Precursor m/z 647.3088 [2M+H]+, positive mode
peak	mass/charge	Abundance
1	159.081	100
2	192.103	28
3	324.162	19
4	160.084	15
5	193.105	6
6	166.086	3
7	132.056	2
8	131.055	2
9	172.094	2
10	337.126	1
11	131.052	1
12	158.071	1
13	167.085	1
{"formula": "C20H21NO3", "fragments": "324.162 C20H22NO3+; 192.103 C11H14NO2+; 166.086 C9H12NO2+; 159.081 C11H11O+", "rdbe": "11", "name": "2-(3-methoxyphenyl)-N-[(1R)-1-(3-methyl-1-benzofuran-2-yl)ethyl]acetamide", "smiles": "COc1cccc(CC(=O)NC(C)c2oc3ccccc3c2C)c1", "instrument": "Bruker timsTOF Pro 2", "collision_energy": "stepped 20/40/60 eV"}
